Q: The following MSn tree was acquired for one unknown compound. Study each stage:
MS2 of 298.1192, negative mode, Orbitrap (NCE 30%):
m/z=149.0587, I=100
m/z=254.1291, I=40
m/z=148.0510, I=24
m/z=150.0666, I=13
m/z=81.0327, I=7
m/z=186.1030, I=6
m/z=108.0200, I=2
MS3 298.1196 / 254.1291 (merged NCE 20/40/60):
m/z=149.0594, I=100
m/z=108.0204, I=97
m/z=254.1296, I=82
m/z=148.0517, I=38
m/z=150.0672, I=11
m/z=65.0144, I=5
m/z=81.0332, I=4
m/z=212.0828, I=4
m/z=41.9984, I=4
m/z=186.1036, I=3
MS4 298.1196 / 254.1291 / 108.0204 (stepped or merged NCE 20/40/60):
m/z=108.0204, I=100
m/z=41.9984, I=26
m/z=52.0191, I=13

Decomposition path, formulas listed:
C16H16N3O3-, minus CO2 gives C15H16N3O-, minus C11H14 gives C4H2N3O-
ADDUCT: [M-H]-
FORMULA: C16H17N3O3
SMILES: CC(c1ccccc1)n1ccc(NC(=O)C2(C(=O)O)CC2)n1
